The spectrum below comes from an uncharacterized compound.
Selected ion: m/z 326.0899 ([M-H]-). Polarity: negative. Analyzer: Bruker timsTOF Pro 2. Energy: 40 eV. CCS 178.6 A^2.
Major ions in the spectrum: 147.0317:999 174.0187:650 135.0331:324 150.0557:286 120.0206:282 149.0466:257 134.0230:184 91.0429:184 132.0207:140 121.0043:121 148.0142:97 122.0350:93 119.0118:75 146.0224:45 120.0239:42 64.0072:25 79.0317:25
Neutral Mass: 327.0968
Formula: C15H13N5O4
Smiles: COC(=O)c1cccc(NC(=O)Cn2[nH]cc3c(=O)ncnc2-3)c1
